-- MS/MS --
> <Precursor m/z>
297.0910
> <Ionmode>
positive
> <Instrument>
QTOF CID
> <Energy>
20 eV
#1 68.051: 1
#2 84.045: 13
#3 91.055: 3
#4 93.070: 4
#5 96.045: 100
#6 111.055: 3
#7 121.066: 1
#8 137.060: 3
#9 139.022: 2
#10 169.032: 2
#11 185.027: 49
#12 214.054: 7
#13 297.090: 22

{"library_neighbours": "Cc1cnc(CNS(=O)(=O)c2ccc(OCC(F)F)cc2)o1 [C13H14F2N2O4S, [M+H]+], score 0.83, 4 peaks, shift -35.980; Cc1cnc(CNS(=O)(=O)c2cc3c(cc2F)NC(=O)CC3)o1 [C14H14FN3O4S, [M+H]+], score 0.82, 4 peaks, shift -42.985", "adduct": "[M+H]+", "formula": "C13H16N2O4S", "precursor_ion": "C13H17N2O4S+", "fragments": "185.027 C8H9O3S+; 96.045 C5H6NO+; 84.045 C4H6NO+", "groups": "methoxy; sulfonamide; benzene ring", "smiles": "O=S(=O)(NCc1ocnc1C)c1cc(C)ccc1OC", "name": "2-methoxy-5-methyl-N-[(4-methyl-1,3-oxazol-5-yl)methyl]benzene-1-sulfonamide"}
